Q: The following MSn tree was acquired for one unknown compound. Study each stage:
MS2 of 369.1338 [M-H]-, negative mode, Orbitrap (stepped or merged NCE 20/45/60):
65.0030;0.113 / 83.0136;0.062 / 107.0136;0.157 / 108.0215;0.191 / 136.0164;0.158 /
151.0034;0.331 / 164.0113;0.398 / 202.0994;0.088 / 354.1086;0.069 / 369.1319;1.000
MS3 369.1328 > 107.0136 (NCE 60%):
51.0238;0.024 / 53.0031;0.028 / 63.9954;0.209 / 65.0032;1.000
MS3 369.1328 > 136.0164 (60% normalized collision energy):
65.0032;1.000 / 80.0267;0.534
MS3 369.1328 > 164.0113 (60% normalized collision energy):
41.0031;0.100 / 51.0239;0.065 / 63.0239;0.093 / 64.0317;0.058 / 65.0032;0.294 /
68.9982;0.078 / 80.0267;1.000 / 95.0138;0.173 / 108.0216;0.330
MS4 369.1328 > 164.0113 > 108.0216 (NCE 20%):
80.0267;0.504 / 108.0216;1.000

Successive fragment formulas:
C21H21O6- -(C15H18O4)-> C6H3O2-
C21H21O6- -(C14H17O3)-> C7H4O3-
C21H21O6- -(C13H17O2)-> C8H4O4- -(C2O2)-> C6H4O2-
{"formula": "C21H22O6", "np_class": "Shikimates and Phenylpropanoids > Isoflavonoids", "name": "5'-Prenylhomoeriodictyol", "smiles": "c1c(C2CC(=O)c3c(O)cc(O)cc3O2)cc(CC=C(C)C)c(O)c1OC", "reported_from": "Erythrina abyssinica, Erythrina mildbraedii, among others"}
